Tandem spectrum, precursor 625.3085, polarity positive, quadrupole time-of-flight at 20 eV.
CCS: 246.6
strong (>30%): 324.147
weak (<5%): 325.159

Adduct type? [2M+Na]+
State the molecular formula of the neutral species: C17H20FN3O
Can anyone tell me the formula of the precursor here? C34H40F2N6NaO2+
